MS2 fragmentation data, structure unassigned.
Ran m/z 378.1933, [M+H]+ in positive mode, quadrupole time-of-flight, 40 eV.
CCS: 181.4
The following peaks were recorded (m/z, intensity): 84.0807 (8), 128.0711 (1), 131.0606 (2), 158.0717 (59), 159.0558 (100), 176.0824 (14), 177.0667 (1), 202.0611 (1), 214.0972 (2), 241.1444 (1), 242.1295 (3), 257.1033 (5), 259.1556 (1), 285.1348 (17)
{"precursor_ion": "C21H24N5O2+", "formula": "C21H23N5O2", "groups": "amide; urea; benzene ring; pyridine; piperidine; imidazole", "smiles": "Cc1ccn2cc(C(=O)NC3CCN(C(=O)Nc4ccccc4)CC3)nc2c1"}
